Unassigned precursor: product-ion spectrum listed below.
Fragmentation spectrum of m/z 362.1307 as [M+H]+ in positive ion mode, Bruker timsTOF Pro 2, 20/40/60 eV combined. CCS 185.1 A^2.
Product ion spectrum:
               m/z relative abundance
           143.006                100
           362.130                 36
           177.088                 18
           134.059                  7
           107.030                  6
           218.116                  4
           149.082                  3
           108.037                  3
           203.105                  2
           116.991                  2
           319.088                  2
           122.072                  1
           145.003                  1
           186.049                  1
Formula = C16H17ClFN7
Smiles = Cn1nnc2c(N3CCN(Cc4ccc(F)cc4Cl)CC3)ncnc21
